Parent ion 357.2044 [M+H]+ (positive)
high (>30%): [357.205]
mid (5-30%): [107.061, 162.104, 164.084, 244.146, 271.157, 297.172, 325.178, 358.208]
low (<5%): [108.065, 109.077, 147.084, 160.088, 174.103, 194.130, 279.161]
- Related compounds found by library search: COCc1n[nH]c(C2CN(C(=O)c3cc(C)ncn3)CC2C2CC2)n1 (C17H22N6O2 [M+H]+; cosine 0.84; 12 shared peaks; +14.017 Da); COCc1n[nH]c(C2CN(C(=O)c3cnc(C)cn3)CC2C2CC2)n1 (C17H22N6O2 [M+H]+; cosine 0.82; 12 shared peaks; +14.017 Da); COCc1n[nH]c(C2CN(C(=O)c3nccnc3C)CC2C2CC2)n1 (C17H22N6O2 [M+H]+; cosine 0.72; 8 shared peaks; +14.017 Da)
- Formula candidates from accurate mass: C16H33ClO6 (+1.6 ppm), C18H24N6O2 (+2.9 ppm), C13H30FN4O4P (-4.9 ppm); 48 CHNOPSFCl formulas within 10 ppm
- Provide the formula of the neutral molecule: C18H24N6O2
- Annotate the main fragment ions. 325.178 C17H21N6O+; 244.146 C14H18N3O+; 194.130 C10H16N3O+; 164.084 C8H10N3O+; 162.104 C9H12N3+; 109.077 C6H9N2+; 107.061 C6H7N2+
- Structure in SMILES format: c1(COC)n[nH]c(C2CN(C(=O)c3cc(C)nc(C)n3)CC2C2CC2)n1
- Instrument: Bruker timsTOF Pro 2
- Collision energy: stepped 20/40/60 eV
- Collision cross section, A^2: 183.4
